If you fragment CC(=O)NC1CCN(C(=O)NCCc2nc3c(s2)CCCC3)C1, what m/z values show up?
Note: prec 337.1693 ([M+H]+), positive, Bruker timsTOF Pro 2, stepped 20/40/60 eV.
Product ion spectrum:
79.055|5.8
129.103|57.4 "C6H13N2O+"
138.038|10.4 "C7H8NS+"
153.062|16.4 "C8H11NS+"
166.069|50.5 "C9H12NS+"
209.075|100.0 "C10H13N2OS+"
211.072|6.3
337.170|6.7 "C16H25N4O2S+"
